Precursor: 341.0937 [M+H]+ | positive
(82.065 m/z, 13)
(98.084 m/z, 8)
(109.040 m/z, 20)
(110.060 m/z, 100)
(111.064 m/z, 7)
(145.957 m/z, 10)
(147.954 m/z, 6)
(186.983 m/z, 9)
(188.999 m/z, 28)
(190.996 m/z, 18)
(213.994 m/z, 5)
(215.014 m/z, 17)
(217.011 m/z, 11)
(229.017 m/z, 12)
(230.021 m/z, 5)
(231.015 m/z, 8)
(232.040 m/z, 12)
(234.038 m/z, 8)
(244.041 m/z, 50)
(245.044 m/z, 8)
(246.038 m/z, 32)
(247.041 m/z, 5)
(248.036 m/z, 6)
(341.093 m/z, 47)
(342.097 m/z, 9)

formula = C15H18Cl2N4O
fragments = 244.041 C10H12Cl2N3+; 188.999 C7H7Cl2N2+; 110.060 C6H8NO+
groups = tertiary amine; pyridine; piperazine; aryl chloride
smiles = Cc1nc(CN2CCN(c3ncc(Cl)cc3Cl)CC2)oc1C
instrument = Bruker timsTOF Pro 2
collision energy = stepped 20/40/60 eV
ccs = 181.3
